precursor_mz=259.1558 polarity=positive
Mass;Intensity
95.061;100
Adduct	[M+H]+
Neutral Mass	258.1481
Formula	C14H18N4O
Smiles	Cn1cc(CNC(=O)C(CN)c2ccccc2)cn1
Instrument	Bruker timsTOF Pro 2
Collision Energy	40 eV
Ccs	166.1
